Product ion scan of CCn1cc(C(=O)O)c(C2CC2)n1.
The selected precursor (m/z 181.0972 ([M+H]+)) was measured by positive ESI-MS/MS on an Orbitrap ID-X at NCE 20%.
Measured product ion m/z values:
mz,intensity,formula
55.0542,56,
135.0550,65,C7H7N2O+
135.0915,191,C8H11N2+
137.1072,58,C8H13N2+
153.0657,170,C7H9N2O2+
153.1020,74,C8H13N2O+
163.0864,999,C9H11N2O+
181.0972,781,C9H13N2O2+
